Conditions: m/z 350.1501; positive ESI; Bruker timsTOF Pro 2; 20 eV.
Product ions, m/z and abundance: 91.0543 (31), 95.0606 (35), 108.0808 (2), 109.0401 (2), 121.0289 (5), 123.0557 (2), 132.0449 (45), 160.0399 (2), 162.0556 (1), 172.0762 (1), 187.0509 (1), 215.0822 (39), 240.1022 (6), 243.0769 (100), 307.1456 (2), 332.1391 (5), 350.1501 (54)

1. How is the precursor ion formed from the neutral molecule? [M+H]+
2. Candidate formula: C20H19N3O3
3. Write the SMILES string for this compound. O=C(NCc1ccccc1)c1ccccc1OCc1nc(C2CC2)no1
